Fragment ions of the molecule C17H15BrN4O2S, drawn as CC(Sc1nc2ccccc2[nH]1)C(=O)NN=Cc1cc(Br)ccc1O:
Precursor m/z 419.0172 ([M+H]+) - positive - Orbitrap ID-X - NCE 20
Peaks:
mass:
419.019 268.993 240.998 214.982 205.043 151.032
Rel. Int.:
56 92 110 163 999 982
